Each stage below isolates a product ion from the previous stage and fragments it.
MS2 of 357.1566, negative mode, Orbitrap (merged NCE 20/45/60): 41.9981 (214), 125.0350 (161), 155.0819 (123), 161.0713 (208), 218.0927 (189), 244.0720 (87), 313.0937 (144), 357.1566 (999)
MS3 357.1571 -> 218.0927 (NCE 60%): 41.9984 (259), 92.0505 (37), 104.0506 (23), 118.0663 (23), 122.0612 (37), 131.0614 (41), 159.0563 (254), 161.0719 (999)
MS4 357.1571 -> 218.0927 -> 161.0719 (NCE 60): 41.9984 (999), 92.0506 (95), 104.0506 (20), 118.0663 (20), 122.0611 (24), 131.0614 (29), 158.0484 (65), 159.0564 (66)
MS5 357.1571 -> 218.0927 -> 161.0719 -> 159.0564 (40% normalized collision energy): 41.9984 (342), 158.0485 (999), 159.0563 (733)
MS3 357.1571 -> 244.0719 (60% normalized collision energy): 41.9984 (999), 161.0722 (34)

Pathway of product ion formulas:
C18H21N4O4- -(C7H9NO2)-> C11H12N3O2- -(C2H3NO)-> C9H9N2O- -(H2)-> C9H7N2O-
C18H21N4O4- -(C6H11NO)-> C12H10N3O3-
- Adduct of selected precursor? [M-H]-
- State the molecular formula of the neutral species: C18H22N4O4
- What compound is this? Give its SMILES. CCC1(CC)NC(=O)N(CC(=O)Nc2ccc3c(c2)C(=O)NCC3)C1=O
